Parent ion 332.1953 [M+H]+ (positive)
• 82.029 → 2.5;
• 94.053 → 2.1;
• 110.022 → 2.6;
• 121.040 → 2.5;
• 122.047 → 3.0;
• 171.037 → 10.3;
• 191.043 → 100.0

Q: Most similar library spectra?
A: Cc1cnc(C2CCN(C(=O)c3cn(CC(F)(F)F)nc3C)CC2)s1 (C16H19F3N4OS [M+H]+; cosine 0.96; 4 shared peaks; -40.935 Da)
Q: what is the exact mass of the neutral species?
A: 331.1871
Q: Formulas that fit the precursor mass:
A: C12H26N7O2P (-1.6 ppm), C16H24F3N3O (+2.6 ppm), C15H26FN3O4 (-8.2 ppm); 24 CHNOPSFCl formulas within 10 ppm
Q: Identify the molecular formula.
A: C16H24F3N3O
Q: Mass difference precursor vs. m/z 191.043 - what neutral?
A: C9H19N
Q: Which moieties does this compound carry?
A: amide, piperidine, pyrazole, trifluoromethyl
Q: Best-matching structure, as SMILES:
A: C(=O)(c1cn(CC(F)(F)F)nc1C)N1CCC(C)(C(C)C)CC1
Q: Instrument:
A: Bruker timsTOF Pro 2
Q: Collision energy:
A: 60 eV
Q: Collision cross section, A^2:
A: 178.5
